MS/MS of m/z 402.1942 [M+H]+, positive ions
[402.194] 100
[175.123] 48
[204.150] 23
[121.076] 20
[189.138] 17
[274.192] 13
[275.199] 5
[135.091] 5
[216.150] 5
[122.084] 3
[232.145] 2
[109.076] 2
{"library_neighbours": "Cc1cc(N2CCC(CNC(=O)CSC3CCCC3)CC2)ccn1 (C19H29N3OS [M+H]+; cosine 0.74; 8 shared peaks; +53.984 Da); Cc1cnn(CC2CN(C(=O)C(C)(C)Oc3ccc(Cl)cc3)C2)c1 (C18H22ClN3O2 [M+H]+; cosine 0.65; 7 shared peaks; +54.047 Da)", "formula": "C22H28ClN3O2", "fragments": "274.192 C16H24N3O+; 216.150 C13H18N3+; 204.150 C12H18N3+; 189.138 C12H17N2+; 175.123 C11H15N2+; 135.091 C8H11N2+; 121.076 C7H9N2+", "groups": "amide; benzene ring; pyridine; piperidine; aryl chloride", "smiles": "Cc1cc(N2CCC(CNC(=O)C(C)(C)Oc3ccc(Cl)cc3)CC2)ccn1", "instrument": "Orbitrap ID-X", "collision_energy": "merged NCE 15/20/45/60"}
